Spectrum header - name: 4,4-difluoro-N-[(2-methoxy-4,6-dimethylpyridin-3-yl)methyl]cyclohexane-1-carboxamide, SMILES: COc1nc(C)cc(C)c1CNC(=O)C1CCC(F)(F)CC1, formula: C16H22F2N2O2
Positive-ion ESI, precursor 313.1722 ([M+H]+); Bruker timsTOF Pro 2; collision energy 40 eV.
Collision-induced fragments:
strong (>30%): 150.092 [C9H12NO+] 120.081 [C8H10N+]
medium (5-30%): 138.092 [C8H12NO+] 135.068 [C8H9NO+] 122.097 [C8H12N+] 118.065 [C8H8N+]
weak (<5%): 107.073 [C7H9N+] 106.065 [C7H8N+] 99.061 [C6H8F+] 91.055 [C7H7+]
Ion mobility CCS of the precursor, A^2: 175.8
